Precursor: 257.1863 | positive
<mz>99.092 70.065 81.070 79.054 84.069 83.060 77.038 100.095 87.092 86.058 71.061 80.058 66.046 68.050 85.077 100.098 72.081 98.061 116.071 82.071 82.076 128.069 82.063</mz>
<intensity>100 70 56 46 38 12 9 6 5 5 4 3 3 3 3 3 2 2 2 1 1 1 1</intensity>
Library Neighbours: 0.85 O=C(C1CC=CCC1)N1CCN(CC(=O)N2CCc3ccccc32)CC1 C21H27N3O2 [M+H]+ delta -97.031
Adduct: [M+H]+
Formula: C13H24N2O3
Fragments: 99.092 C5H11N2+, 81.070 C6H9+, 70.065 C4H8N+
Smiles: CC(C)CCC(=O)N1CCN(CCC(=O)O)CC1
Instrument: Bruker timsTOF Pro 2
Collision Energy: 60 eV
Ccs: 168.3
